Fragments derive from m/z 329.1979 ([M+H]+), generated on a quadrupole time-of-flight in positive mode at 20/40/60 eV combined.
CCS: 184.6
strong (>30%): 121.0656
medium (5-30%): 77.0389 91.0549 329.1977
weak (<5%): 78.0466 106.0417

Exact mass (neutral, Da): 328.1899. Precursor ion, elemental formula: C18H25N4O2+. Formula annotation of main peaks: 121.0656 C8H9O+; 91.0549 C7H7+; 78.0466 C6H6+; 77.0389 C6H5+. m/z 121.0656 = C8H9O+. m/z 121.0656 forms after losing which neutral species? C10H16N4O. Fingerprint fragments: 121.0656 = methoxybenzyl, 91.0549 = benzyl/tropylium, 77.0389 = phenyl. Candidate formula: C18H24N4O2. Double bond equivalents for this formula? 9. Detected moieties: methoxy; urea; benzene ring; pyrrolidine; pyrazole. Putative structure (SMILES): COc1ccc(Cn2ccc(NC(=O)N3CCCC3(C)C)n2)cc1.
